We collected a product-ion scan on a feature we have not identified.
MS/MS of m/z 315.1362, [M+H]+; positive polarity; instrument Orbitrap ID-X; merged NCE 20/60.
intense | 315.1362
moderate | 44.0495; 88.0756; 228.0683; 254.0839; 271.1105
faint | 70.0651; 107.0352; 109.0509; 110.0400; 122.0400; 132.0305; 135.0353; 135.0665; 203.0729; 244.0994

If [M+H]+ is correct, the neutral compound is 315.1362 - 1.0073 = 314.1289 Da.
The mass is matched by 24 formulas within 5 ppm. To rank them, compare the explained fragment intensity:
C15H15FN6O -0.7 ppm, 100%
C18H14N6 +3.0 ppm, 85%
C11H20F2N2O6 -0.1 ppm, 78%
C8H23N6O3PS -0.2 ppm, 78%
C9H23ClN6O2S -0.8 ppm, 78%
With C15H15FN6O, the peak at m/z 88.0756 becomes C4H10NO+; with C18H14N6 it stays unassigned.
Fragment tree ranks C15H15FN6O first (-0.7 ppm, RDBE 11).
Candidate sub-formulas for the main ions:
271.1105 C13H12FN6+, loss of C2H4O
254.0839 C13H9FN5+, loss of C2H7NO
228.0683 C11H7FN5+, loss of morpholine (C4H9NO)
132.0305 C5H2N5+, loss of C10H14FNO
88.0756 C4H10NO+, loss of C11H6FN5
70.0651 C4H8N+, loss of C11H8FN5O
44.0495 C2H6N+, loss of C13H10FN5O
Parts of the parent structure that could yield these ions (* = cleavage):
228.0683 *c1nc(Nc2ccc(F)cc2)nc2nc[nH]c12
132.0305 *Nc1nc(*)c2[nH]cnc2n1
88.0756 *N1CCOCC1
Taken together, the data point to N-(4-fluorophenyl)-6-morpholino-9H-purin-2-amine (C15H15FN6O; C1CN(c2nc(Nc3ccc(F)cc3)nc3nc[nH]c23)CCO1).
